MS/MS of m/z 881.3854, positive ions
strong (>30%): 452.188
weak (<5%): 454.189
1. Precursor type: [2M+Na]+
2. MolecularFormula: C24H31NO4S
3. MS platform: Bruker timsTOF Pro 2
4. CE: 40 eV
5. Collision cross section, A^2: 288.2
